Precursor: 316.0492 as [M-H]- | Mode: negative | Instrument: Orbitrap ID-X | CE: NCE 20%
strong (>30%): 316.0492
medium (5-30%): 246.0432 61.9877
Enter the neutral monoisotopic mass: 317.0567. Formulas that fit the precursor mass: C15H12ClN3O3 (-0.8 ppm), C12H15NO7S (-1.4 ppm), C10H13Cl2N7O (+1.9 ppm), C10H9F2N5O5 (-2.2 ppm); 30 CHNOPSFCl formulas within 5 ppm. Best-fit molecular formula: C15H12ClN3O3. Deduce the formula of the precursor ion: C15H11ClN3O3-. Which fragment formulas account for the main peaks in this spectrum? 246.0432 C12H9ClN3O-. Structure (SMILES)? CCOC(=O)c1cnc2cc(-c3ccccc3Cl)[nH]n2c1=O.
